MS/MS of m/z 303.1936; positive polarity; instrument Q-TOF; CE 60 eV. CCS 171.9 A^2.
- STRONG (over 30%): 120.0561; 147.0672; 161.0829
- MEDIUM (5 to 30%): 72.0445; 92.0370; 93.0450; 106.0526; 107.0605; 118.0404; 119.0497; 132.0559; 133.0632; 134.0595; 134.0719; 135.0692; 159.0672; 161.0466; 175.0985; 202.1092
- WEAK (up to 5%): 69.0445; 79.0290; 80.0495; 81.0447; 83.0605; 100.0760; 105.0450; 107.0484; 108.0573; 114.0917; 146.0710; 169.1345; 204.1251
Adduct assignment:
[M+H]+
So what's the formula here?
C15H22N6O
Suggested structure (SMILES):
CCN(CC)C(=O)N1CCN(c2ccc3nccn3n2)CC1
